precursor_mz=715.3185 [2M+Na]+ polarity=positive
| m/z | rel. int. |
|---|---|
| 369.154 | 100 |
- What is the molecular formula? C17H22N4O4
- Identify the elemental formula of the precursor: C34H44N8NaO8+
- MS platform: Bruker timsTOF Pro 2
- Collision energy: 60 eV
- CCS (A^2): 246.0
